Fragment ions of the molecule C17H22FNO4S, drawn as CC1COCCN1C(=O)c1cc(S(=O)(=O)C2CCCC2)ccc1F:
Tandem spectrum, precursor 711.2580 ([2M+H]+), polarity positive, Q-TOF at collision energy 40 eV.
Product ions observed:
255.049	19	C12H12FO3S+
288.070	9	C12H15FNO4S+
356.133	100	C17H23FNO4S+
CCS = 247.8
